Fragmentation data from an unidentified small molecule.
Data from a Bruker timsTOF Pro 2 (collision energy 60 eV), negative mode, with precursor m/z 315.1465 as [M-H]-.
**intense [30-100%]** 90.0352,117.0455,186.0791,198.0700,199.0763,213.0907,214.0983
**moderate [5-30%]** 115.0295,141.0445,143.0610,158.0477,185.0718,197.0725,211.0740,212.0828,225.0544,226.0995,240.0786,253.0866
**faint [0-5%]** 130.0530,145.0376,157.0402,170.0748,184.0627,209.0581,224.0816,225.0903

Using [M-H]-, the arithmetic 315.1465 + 1.0073 gives 316.1538 Da for M.
Of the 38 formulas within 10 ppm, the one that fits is C16H20N4O3 (+0.7 ppm, RDBE 9).
Can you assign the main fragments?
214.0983 C12H12N3O-, loss of C4H7NO2
212.0828 C12H10N3O-, loss of C4H9NO2
186.0791 C11H10N2O-, loss of C5H9N2O2
117.0455 C7H5N2-, loss of C9H14N2O3
90.0352 C6H4N-, loss of C10H15N3O3
Parts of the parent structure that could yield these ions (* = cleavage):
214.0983 *Nc1cccc(-c2nc(CC)cc(=O)[nH]2)c1
212.0828 *Nc1cccc(-c2nc(CC)cc(=O)[nH]2)c1
186.0791 *Cc1cc(=O)[nH]c(-c2cccc(*)c2)n1
90.0352 *Nc1cccc(*)c1
The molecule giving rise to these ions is CCc1cc(=O)[nH]c(-c2cccc(NC(=O)C(N)COC)c2)n1 (C16H20N4O3).
